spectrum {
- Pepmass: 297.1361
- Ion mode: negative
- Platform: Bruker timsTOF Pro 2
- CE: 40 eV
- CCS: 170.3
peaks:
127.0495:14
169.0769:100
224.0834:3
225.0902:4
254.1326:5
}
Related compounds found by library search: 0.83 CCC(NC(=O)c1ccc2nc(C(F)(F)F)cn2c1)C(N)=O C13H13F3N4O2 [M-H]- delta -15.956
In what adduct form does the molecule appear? [M-H]-
What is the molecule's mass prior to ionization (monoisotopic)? 298.1430
State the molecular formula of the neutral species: C16H18N4O2
Translate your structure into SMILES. n1cc(C(=O)N(CC)CC(N)=O)c(C)nc1-c1ccccc1
